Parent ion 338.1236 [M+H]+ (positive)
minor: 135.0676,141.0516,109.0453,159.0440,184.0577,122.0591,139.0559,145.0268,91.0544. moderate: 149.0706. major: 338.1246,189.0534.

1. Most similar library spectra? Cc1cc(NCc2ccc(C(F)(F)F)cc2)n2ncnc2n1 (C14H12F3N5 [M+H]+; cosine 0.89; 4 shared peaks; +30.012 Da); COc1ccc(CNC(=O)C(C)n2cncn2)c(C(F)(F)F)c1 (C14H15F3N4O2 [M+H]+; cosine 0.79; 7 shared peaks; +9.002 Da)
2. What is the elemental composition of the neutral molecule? C15H14F3N5O
3. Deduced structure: COc1ccc(CNc2ccc3nc(C)nn3n2)c(C(F)(F)F)c1
4. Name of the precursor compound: N-{[4-methoxy-2-(trifluoromethyl)phenyl]methyl}-2-methyl-[1,2,4]triazolo[1,5-b]pyridazin-6-amine
5. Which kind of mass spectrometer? Bruker timsTOF Pro 2
6. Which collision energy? stepped 20/40/60 eV
